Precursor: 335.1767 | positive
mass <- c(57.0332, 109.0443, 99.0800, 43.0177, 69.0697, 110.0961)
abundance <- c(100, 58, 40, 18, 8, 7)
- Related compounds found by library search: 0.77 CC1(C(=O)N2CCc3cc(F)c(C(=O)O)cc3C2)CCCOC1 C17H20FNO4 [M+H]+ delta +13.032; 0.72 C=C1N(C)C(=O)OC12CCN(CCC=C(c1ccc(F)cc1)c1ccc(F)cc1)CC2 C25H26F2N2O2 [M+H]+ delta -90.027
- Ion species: [M+H]+
- Formula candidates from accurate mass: C18H23FN2O3 (+0.5 ppm), C19H27O3P (-1.1 ppm), C20H27ClO2 (-1.6 ppm); 20 CHNOPSFCl formulas within 5 ppm
- Molecular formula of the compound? C18H23FN2O3
- Identify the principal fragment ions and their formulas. 109.0443 C7H6F+, 99.0800 C6H11O+, 57.0332 C3H5O+
- Which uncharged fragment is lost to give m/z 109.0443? C11H18N2O3
- Elucidated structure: CC1(C(=O)NC2CCN(Cc3ccc(F)cc3)C2=O)CCCOC1
- Instrument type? Orbitrap ID-X
- CE: 60% (normalized)
